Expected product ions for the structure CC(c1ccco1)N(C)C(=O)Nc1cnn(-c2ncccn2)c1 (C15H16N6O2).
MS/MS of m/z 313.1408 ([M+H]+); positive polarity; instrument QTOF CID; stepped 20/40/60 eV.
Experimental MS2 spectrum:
67.0543/49 <C5H7+>
79.0291/194 <C4H3N2+>
95.0494/648 <C6H7O+>
105.0451/44 <C6H5N2+>
106.0403/173
108.0559/30
117.0452/34
118.0528/45
126.0918/30 <C7H12NO+>
132.0563/84
133.0518/104
160.0627/25 <C7H6N5+>
161.0464/99
188.0576/1000 <C8H6N5O+>
219.0997/382 <C9H11N6O+>
245.1154/28 <C11H13N6O+>
313.1407/97 <C15H17N6O2+>
